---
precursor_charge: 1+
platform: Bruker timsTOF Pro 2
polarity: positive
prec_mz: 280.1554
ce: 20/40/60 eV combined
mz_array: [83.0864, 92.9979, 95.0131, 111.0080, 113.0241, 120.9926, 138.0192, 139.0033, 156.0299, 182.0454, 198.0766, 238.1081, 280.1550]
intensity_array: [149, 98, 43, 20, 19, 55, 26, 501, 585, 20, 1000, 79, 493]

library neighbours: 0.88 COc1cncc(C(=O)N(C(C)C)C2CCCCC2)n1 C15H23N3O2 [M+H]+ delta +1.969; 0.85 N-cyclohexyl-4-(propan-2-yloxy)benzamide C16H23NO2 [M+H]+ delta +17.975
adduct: [M+H]+
candidate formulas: C12H22FNO5 (-0.3 ppm), C15H21NO4 (+3.8 ppm), C16H22FNS (+8.7 ppm), C10H19F2N5O2 (-9.2 ppm); 15 CHNOPSFCl formulas within 10 ppm
formula: C15H21NO4
fragments: 198.0766 C9H12NO4+, 156.0299 C6H6NO4+, 139.0033 C6H3O4+, 92.9979 C5HO2+, 83.0864 C6H11+
groups: carboxylic acid, amide, furan
smiles: CC(C)N(C(=O)c1cc(C(=O)O)co1)C1CC(C)(C)C1
